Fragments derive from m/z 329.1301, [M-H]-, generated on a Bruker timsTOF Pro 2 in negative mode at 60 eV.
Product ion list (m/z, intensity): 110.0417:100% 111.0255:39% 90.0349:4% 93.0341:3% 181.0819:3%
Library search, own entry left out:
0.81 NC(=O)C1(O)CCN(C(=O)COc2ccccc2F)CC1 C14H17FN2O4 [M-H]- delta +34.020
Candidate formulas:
C18H19FN2O3 (-1.8 ppm), C13H28ClO5P (+3.3 ppm), C11H24FN2O6P (+5.4 ppm), C10H26N4O4S2 (-6.6 ppm), C8H20F2N8O2S (-7.3 ppm); 58 CHNOPSFCl formulas within 10 ppm
Provide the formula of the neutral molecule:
C18H19FN2O3
Annotate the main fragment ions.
111.0255 C6H4FO-; 93.0341 C6H5O-; 90.0349 C6H4N-
Propose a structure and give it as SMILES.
CC(=O)N(C)CC(=O)NCc1ccccc1Oc1ccccc1F
